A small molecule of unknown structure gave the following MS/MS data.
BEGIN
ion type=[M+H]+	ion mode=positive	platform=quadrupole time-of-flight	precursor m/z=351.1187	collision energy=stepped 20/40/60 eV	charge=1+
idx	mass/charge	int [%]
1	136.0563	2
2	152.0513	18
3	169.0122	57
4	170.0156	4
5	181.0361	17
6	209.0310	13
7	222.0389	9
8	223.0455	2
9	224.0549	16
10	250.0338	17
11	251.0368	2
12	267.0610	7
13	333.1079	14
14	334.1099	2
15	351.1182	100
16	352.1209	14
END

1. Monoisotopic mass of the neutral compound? 350.1100
2. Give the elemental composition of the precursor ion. C17H20FN2O3S+
3. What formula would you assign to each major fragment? 333.1079 C17H18FN2O2S+; 267.0610 C12H12FN2O2S+; 250.0338 C12H9FNO2S+; 224.0549 C11H11FNOS+; 222.0389 C11H9FNOS+; 209.0310 C10H8FNOS+; 181.0361 C9H8FNS+
4. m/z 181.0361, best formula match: C9H8FNS+
5. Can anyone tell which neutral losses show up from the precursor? H2O (water) to 333.1079
6. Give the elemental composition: C17H19FN2O3S
7. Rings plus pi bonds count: 9
8. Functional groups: amide, alcohol, methoxy, benzene ring, thiazole, aryl fluoride
9. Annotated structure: COc1ccc(-c2nc(C)c(C(=O)NCC(O)C3CC3)s2)c(F)c1
